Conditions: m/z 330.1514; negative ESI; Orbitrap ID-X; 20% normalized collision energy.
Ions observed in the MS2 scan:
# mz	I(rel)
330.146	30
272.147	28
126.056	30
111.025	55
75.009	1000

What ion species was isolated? [M-H]-
Top-ranked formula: C19H22FNO3
Which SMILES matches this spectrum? CC(O)(CCc1ccccc1)CNC(=O)COc1ccc(F)cc1
